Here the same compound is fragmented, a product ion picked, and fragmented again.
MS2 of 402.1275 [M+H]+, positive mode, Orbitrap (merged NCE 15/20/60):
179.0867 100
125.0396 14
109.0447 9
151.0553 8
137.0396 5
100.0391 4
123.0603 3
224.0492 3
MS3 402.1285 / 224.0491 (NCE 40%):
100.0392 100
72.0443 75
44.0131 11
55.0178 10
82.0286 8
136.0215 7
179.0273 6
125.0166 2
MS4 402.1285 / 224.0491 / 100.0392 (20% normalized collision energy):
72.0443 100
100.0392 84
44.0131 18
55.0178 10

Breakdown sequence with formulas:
C20H21FN3O3S+, minus C11H11FO gives C9H10N3O2S+
Proposed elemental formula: C20H20FN3O3S
Write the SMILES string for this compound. c1ccsc1-c1noc(CCC(=O)NC2CC(C)(C)Oc3cc(F)ccc32)n1
